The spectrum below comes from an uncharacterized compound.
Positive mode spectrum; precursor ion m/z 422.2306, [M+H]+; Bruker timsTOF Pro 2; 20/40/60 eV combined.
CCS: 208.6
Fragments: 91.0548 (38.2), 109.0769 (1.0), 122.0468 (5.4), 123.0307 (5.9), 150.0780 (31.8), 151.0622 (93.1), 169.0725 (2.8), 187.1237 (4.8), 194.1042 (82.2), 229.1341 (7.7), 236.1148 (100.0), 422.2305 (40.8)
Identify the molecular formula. C22H27N7O2. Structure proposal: Cc1nn(Cc2ccccc2)c(C)c1C1COCCN1C(=O)c1nc2n(n1)CCCN2.
